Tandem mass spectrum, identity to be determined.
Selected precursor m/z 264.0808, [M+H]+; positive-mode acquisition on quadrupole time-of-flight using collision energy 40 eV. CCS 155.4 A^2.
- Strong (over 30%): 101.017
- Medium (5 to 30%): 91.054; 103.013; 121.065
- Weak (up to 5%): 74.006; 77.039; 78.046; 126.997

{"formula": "C12H13N3O2S", "smiles": "COc1cccc(CNC(=O)Nc2nccs2)c1"}
